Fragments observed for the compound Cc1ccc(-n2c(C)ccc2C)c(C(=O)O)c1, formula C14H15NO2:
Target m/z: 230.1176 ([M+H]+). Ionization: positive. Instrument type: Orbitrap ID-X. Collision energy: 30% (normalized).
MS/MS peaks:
230.1177=0.05 "C14H16NO2+"; 212.1072=1.00 "C14H14NO+"; 197.0837=0.27 "C13H11NO+"; 194.0966=0.03 "C14H12N+"; 184.1123=0.08 "C13H14N+"; 169.0887=0.02 "C12H11N+"
